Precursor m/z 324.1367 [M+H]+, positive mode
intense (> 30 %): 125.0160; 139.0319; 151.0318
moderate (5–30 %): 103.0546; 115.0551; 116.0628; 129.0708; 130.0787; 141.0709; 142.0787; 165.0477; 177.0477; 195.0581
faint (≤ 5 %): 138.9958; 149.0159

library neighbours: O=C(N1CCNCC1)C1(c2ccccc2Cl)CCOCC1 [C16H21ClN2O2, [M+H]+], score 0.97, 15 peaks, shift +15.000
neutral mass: 323.1288
candidate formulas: C17H22ClNO3 (+1.9 ppm), C12H19F6NO2 (-8.0 ppm), C14H21F3NO2P (+10.0 ppm); 42 CHNOPSFCl formulas within 10 ppm
formula: C17H22ClNO3
fragments: 151.0318 C9H8Cl+, 139.0319 C8H8Cl+, 125.0160 C7H6Cl+
groups: amide, benzene ring, aryl chloride
smiles: CCOC1CN(C(=O)C2(c3ccccc3Cl)CCOCC2)C1
name: 1-[4-(2-chlorophenyl)oxane-4-carbonyl]-3-ethoxyazetidine
instrument: Bruker timsTOF Pro 2
collision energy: 40 eV
ccs: 168.5
